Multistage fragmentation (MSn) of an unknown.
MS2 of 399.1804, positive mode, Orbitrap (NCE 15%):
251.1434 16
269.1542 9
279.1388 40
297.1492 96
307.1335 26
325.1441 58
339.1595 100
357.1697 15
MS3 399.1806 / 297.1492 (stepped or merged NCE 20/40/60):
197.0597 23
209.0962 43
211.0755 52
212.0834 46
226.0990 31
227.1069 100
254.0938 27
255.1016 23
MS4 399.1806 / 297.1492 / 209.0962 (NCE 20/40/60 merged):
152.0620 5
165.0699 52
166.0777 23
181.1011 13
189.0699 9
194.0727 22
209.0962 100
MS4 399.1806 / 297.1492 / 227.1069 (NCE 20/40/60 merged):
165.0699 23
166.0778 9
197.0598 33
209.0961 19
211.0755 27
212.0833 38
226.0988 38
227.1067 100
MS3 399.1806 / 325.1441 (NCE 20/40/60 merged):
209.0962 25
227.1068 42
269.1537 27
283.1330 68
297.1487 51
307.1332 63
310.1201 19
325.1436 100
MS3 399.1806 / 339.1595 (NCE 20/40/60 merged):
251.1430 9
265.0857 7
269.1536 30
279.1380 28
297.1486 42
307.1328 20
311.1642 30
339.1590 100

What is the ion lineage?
C23H27O6+, minus C4H6O3 gives C19H21O3+, minus C4H8O2 gives C15H13O+
C23H27O6+, minus C4H6O3 gives C19H21O3+, minus C4H6O gives C15H15O2+
C23H27O6+, minus C3H6O2 gives C20H21O4+
C23H27O6+, minus C2H4O2 gives C21H23O4+
ADDUCT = [M+H-H2O]+
FORMULA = C23H28O7
SMILES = COC(=O)C1(C)C(=O)C=CC2(C)c3c(O)cc(C(C)C)cc3C(O)C(OC(C)=O)C12
